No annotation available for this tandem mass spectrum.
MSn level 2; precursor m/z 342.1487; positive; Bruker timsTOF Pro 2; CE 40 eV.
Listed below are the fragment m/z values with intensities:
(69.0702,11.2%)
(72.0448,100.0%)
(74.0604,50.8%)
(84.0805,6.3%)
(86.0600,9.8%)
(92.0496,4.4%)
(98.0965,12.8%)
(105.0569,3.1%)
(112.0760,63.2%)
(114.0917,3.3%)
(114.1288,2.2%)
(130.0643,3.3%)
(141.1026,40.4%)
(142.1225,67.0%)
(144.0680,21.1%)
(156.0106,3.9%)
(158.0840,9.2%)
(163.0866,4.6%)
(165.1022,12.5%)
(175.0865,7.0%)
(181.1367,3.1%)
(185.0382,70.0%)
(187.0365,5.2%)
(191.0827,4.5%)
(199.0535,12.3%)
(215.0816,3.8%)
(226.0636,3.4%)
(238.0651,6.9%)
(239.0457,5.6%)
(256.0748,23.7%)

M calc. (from [M+H]+): 342.1487 - 1.0073 = 341.1414 Da
Accurate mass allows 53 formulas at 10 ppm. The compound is C15H23N3O4S (+1.5 ppm, 6 rings plus double bonds).
Observed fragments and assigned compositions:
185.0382 C7H9N2O2S+, loss of C8H15NO2
142.1225 C8H16NO+, loss of C7H8N2O3S
112.0760 C6H10NO+, loss of C9H14N2O3S
74.0604 C3H8NO+, loss of C12H16N2O3S
72.0448 C3H6NO+, loss of C12H18N2O3S
Observed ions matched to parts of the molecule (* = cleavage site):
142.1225 *CN1CCOCC1(C)CC
The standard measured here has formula C15H23N3O4S and structure CCC1(C)COCCN1CC(=O)Nc1ccc(S(N)(=O)=O)cc1.
